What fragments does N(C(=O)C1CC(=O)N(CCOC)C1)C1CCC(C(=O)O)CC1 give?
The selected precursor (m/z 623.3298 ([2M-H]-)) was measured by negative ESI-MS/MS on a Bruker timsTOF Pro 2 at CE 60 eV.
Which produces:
124.077; 0.021,
142.088; 0.137,
180.103; 0.273,
186.077; 0.148,
267.172; 0.035,
311.163; 1.000
Collision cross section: 256.7
